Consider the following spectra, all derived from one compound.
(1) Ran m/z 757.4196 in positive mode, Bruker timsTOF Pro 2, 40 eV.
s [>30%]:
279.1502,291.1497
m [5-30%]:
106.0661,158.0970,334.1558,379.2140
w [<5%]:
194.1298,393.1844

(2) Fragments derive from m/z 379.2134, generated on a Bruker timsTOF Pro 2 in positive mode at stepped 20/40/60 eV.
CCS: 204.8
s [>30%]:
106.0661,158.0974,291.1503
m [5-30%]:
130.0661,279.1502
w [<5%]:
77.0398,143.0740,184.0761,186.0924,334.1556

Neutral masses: 378.2062 from 757.4196 as [2M+H]+; 378.2061 from 379.2134 as [M+H]+.
Formula: C22H26N4O2
Fragments: from the [2M+H]+ precursor, 379.2140 C22H27N4O2+; 334.1558 C20H20N3O2+; 291.1497 C19H19N2O+; 279.1502 C18H19N2O+; 158.0970 C11H12N+
Smiles: c1cccc2c(CC(=O)Nc3ccc(CNC(=O)NCC)cc3)cn(CC)c12
